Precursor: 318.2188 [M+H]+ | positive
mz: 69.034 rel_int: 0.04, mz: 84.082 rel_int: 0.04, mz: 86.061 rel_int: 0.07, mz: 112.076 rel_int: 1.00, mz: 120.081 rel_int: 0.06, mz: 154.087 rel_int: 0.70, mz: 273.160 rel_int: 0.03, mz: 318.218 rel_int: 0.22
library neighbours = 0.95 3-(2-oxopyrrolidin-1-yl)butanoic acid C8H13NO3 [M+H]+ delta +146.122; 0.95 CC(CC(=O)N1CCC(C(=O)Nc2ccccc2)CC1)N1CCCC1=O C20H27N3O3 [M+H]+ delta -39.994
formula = C18H27N3O2
groups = amide, lactam, tertiary amine, benzene ring
smiles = CC(CC(=O)Nc1ccc(CCN(C)C)cc1)N1CCCC1=O
instrument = Bruker timsTOF Pro 2
collision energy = 20/40/60 eV combined
ccs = 171.8
